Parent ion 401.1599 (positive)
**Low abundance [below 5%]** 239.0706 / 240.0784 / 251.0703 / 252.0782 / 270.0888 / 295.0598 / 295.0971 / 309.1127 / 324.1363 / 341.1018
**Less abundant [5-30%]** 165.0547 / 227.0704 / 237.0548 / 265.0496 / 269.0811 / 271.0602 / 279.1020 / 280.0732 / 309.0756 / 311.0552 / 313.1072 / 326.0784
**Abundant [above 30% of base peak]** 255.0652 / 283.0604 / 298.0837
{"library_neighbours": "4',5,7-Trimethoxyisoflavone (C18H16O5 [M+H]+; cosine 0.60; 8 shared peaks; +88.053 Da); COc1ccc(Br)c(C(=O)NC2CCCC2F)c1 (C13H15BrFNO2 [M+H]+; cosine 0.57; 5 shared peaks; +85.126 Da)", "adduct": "[M+H]+", "formula": "C22H24O7", "fragments": "313.1072 C18H17O5+, 298.0837 C17H14O5+, 283.0604 C16H11O5+, 255.0652 C15H11O4+, 165.0547 C9H9O3+", "np_class": "Shikimates and Phenylpropanoids / Lignans / Dibenzocyclooctadienes lignans", "smiles": "COC1=C(OC)C(=O)C23C(=C1)CC(C)C2(C)C(O)c1cc2c(c(OC)c13)OCO2", "name": "Heteroclitin G", "main_family": "Schisandraceae", "instrument": "Orbitrap ID-X", "collision_energy": "NCE 60"}
